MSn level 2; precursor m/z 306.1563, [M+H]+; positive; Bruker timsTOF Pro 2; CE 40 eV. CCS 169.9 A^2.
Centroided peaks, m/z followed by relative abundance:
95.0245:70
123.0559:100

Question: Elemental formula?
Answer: C14H19N5O3
Question: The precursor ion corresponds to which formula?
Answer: C14H20N5O3+
Question: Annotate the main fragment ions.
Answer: 123.0559 C6H7N2O+, 95.0245 C4H3N2O+
Question: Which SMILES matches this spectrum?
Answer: CCn1cc(C(=O)N2CCOC(C)C2c2nc(C)no2)cn1
